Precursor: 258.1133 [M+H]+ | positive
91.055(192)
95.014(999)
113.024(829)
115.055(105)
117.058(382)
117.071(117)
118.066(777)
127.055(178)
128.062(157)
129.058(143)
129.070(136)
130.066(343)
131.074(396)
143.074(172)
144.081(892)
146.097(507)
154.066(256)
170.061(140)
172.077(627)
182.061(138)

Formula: C15H15NO3. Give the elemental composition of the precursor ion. C15H16NO3+. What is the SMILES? O=C(O)C1(C(=O)N2CC3(CC3)c3ccccc32)CC1. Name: 1-({1',2'-dihydrospiro[cyclopropane-1,3'-indol]-1'-yl}carbonyl)cyclopropane-1-carboxylic acid. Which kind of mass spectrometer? Bruker timsTOF Pro 2. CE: 40 eV. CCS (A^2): 158.1.
